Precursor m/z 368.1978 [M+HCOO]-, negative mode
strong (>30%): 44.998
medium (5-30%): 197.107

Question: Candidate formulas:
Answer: C20H25N3O (-0.5 ppm), C12H27ClFN7 (-1.4 ppm), C13H22FN9 (+4.3 ppm); 7 CHNOPSFCl formulas within 5 ppm
Question: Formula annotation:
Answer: C20H25N3O
Question: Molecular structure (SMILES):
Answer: O=C(Nc1cccc(CCc2ccccn2)c1)NC1CCCCC1
Question: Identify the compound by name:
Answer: N-cyclohexyl-N'-{3-[2-(2-pyridinyl)ethyl]phenyl}urea
Question: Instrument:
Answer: Orbitrap ID-X
Question: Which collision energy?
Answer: 60% (normalized)
